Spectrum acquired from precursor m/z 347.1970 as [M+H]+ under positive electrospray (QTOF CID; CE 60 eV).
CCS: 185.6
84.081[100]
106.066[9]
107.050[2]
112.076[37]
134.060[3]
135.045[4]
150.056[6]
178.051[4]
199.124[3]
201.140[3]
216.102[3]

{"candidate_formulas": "C19H26N2O4 (+1.3 ppm), C20H22N6 (-2.5 ppm), C18H31ClO4 (-3.9 ppm), C9H28Cl2N10 (+6.3 ppm), C17H25F3N2O2 (+8.4 ppm); 39 CHNOPSFCl formulas within 10 ppm", "formula": "C19H26N2O4", "fragments": "178.051 C9H8NO3+; 150.056 C8H8NO2+; 112.076 C6H10NO+; 106.066 C7H8N+; 84.081 C5H10N+", "diagnostic_ions": "84.081 = tetrahydropyridinium (piperidine type)", "smiles": "C(=O)(Nc1cc(C(=O)O)ccc1C)C1CCCN(C(=O)C(C)CC)C1"}
